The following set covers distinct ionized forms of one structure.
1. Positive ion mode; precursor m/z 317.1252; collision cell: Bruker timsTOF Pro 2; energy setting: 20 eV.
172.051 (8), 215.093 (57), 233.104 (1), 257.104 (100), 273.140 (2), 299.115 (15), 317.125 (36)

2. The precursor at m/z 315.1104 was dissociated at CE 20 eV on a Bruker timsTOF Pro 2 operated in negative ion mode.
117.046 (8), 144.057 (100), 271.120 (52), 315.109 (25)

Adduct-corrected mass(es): 316.1179 from 317.1252 as [M+H]+, 316.1177 from 315.1104 as [M-H]-.
formula: C15H16N4O4
fragments: from the [M+H]+ precursor, 299.115 C15H15N4O3+, 257.104 C13H13N4O2+, 215.093 C11H11N4O+, 172.051 C9H6N3O+
smiles: O=C(O)CC1COCCN1C(=O)c1ncn(-c2ccccc2)n1
